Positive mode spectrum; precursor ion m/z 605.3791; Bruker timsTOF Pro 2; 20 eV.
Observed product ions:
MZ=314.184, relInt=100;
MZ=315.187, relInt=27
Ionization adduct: [2M+Na]+
What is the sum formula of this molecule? C16H25N3O2
Unsaturation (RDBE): 6
